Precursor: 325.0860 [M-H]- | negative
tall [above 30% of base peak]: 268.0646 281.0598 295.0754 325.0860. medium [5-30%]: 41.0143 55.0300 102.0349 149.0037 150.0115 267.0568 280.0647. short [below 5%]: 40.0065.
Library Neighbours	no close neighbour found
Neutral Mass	326.0934
Formula	C17H15ClN4O
Fragments	295.0754 C16H12ClN4-; 281.0598 C15H10ClN4-; 268.0646 C15H11ClN3-
Rdbe	12
Smiles	OCCNc1nc(-c2ccccc2)nnc1-c1ccc(Cl)cc1
Instrument	Orbitrap ID-X, MSn scans merged into one pseudo-MS2
Collision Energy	merged NCE 20/40/45/60
